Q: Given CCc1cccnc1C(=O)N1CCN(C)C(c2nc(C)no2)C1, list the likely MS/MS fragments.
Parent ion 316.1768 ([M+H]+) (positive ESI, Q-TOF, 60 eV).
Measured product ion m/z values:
77.039 4
78.034 6
79.055 2
83.061 24
97.077 18
98.085 100
106.066 39
